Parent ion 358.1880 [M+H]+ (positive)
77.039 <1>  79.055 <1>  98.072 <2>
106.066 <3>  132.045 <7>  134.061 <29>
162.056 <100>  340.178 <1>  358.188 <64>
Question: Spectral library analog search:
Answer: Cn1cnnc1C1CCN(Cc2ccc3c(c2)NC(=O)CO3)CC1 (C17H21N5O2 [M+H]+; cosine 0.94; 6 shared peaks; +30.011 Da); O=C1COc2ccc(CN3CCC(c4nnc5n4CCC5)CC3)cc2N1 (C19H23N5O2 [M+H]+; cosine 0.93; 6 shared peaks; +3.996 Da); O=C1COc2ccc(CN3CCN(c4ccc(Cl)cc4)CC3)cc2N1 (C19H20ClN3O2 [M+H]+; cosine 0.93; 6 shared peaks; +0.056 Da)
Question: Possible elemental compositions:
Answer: C18H23N5O3 (+1.8 ppm), C15H27ClF3N3O (+3.5 ppm), C13H24ClN9O (+4.2 ppm), C15H27N5O3S (-7.7 ppm), C10H24FN7O6 (+9.8 ppm); 46 CHNOPSFCl formulas within 10 ppm
Question: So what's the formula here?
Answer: C18H23N5O3
Question: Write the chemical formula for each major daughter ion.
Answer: 162.056 C9H8NO2+, 134.061 C8H8NO+, 132.045 C8H6NO+, 106.066 C7H8N+
Question: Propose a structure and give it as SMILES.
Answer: Cn1cnnc1CC1(O)CCCN(Cc2ccc3c(c2)NC(=O)CO3)C1
Question: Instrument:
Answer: Bruker timsTOF Pro 2
Question: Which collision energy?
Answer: stepped 20/40/60 eV
Question: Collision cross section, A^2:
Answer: 185.3
